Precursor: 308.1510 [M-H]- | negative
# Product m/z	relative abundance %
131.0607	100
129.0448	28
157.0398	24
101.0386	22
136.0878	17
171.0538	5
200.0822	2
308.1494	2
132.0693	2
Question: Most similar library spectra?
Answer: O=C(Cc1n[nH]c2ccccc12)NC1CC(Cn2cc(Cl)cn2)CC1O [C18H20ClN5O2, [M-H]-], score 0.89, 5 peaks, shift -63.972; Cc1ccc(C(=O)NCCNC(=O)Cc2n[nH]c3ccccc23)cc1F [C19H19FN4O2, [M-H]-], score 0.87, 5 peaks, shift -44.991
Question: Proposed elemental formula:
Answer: C17H19N5O
Question: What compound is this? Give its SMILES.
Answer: Cn1ccnc1C1CCN(C(=O)Cc2n[nH]c3ccccc23)C1
Question: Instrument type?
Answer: Bruker timsTOF Pro 2
Question: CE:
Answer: 40 eV
Question: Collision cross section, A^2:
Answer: 192.7
